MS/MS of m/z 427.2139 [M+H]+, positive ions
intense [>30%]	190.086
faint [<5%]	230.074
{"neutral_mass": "426.2067", "formula": "C23H27FN4O3", "fragments": "190.086 C11H12NO2+", "smiles": "O=C(c1ccc(N2CCOCC2)cc1)N1CC2CCCC2(COc2ncc(F)cn2)C1", "instrument": "Orbitrap ID-X", "collision_energy": "30% (normalized)"}
